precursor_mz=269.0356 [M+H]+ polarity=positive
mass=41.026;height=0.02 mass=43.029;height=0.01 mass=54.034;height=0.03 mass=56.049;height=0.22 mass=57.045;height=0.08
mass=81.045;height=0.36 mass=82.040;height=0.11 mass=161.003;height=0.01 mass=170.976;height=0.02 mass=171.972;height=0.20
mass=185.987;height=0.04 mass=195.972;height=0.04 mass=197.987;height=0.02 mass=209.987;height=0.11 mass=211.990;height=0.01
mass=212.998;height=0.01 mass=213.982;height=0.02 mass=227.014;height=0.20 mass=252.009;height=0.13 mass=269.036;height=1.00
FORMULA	C11H10Cl2N4
FRAGMENTS	252.009 C11H8Cl2N3+
NEUTRAL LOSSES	H3N (ammonia) to 252.009
SMILES	CNc1cc(-c2cccc(Cl)c2Cl)nc(N)n1
INSTRUMENT	Orbitrap ID-X
COLLISION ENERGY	stepped or merged NCE 20/60
